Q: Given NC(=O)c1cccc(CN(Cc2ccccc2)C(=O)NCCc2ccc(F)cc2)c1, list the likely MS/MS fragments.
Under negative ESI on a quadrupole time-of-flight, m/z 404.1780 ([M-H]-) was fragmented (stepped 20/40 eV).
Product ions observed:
mz,intensity,formula
134.0619,5,
239.1189,100,C15H15N2O-
282.1250,8,C16H16N3O2-
282.1290,5,
404.1796,15,C24H23FN3O2-
CCS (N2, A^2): 199.6
